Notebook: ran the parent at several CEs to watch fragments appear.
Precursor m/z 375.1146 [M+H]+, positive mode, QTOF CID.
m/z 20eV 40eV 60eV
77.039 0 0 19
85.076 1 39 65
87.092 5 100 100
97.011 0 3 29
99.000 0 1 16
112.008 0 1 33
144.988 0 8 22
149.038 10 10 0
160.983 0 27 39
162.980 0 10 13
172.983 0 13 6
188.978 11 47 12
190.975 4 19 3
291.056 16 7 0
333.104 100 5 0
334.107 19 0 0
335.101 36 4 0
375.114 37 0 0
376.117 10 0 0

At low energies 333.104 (C14H22ClN2O3S+) dominates the spectrum; 87.092 (C4H11N2+) does so at high energies.
Q: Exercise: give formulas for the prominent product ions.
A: 333.104 C14H22ClN2O3S+; 291.056 C11H16ClN2O3S+; 188.978 C7H6ClO2S+; 172.983 C7H6ClOS+; 160.983 C6H6ClOS+; 144.988 C6H6ClS+; 87.092 C4H11N2+; 85.076 C4H9N2+
Q: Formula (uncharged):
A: C16H23ClN2O4S
Q: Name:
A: 1-[4-(5-chloro-4-methyl-2-propoxybenzenesulfonyl)piperazin-1-yl]ethan-1-one
Q: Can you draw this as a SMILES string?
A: C(C)(=O)N1CCN(S(=O)(=O)c2cc(Cl)c(C)cc2OCCC)CC1
